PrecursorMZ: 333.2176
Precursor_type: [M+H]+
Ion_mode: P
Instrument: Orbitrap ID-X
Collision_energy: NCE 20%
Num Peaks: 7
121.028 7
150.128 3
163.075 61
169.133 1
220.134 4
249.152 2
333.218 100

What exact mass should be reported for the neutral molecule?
332.2100
Any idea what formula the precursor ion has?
C19H29N2O3+
Annotate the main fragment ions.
220.134 C13H18NO2+, 163.075 C10H11O2+, 121.028 C7H5O2+
Formula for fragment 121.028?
C7H5O2+
Neutral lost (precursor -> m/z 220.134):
C6H11NO
Which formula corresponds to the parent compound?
C19H28N2O3
Sum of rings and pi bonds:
7
Present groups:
amide, tertiary amine, benzene ring
Structure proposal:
O(c1ccc(C(=O)N2CCCN(C3CCOC3)CC2)cc1)C(C)C
